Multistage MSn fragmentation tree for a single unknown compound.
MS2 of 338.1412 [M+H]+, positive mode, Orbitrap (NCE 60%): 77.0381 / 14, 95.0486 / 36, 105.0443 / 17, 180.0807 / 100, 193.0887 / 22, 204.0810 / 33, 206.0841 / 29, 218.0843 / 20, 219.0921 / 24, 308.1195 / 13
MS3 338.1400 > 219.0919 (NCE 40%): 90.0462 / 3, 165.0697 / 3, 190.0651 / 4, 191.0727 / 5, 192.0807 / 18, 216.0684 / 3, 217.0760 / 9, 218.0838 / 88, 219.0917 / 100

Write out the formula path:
C21H16N5+ -(C6H5N3)-> C15H11N2+
FORMULA: C21H15N5
SMILES: c1ccccc1-c1nn(-c2ccccc2)cc1-n1nnc2ccccc21
